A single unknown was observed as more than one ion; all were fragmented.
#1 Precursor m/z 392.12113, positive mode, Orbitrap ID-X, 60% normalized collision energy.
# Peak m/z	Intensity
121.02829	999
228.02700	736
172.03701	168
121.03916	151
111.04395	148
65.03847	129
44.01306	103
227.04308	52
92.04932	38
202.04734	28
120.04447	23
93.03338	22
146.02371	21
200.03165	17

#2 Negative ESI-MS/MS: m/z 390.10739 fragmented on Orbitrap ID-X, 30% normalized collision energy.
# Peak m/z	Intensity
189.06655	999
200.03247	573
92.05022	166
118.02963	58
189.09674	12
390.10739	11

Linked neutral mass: 391.1139 from 392.12113 as [M+H]+; 391.1147 from 390.10739 as [M-H]-
- Elemental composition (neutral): C19H16F3N3O3
- What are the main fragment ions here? from the [M-H]- precursor, 200.03247 C9H5F3NO-; 189.06655 C10H9N2O2-; 118.02963 C7H4NO-; 92.05022 C6H6N-
- Structure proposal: CCNC(=O)c1ccc(NC(=O)c2cc3c(C(F)(F)F)cc(C)nc3o2)cc1
